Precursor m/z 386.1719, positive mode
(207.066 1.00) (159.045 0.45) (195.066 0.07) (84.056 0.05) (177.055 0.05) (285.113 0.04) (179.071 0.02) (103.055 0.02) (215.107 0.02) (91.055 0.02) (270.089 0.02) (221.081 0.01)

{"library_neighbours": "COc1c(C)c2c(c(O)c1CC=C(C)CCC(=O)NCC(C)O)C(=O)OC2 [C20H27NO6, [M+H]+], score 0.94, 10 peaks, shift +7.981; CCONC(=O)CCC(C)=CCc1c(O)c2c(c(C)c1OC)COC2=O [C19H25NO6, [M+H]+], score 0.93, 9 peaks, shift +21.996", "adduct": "[M+H]+", "neutral_mass": "385.1638", "formula": "C20H23N3O5", "smiles": "COc1c(C)c2c(c(O)c1CC=C(C)CCC(=O)Nc1cn[nH]c1)C(=O)OC2", "name": "6-(4-hydroxy-6-methoxy-7-methyl-3-oxo-1,3-dihydro-2-benzofuran-5-yl)-4-methyl-N-(1H-pyrazol-4-yl)hex-4-enamide", "instrument": "Bruker timsTOF Pro 2", "collision_energy": "40 eV", "ccs": "189.2"}
